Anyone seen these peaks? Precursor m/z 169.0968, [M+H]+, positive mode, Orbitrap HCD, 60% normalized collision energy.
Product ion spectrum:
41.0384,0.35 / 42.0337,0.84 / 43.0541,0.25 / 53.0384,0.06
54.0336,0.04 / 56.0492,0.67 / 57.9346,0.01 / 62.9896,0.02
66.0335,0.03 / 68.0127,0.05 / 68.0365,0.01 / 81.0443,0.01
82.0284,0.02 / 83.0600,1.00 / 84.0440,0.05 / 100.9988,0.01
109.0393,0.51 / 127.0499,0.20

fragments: 127.0499 C5H7N2O2+; 109.0393 C5H5N2O+; 83.0600 C4H7N2+; 43.0541 C3H7+; 41.0384 C3H5+
neutral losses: C3H6 (propene) to 127.0499
formula: C8H12N2O2
smiles: Cc1nn(C(C)C)cc1C(=O)O
